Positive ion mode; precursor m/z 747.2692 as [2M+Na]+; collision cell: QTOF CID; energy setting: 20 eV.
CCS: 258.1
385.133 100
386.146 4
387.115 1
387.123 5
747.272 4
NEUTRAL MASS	362.1413
FORMULA	C17H22N4O3S
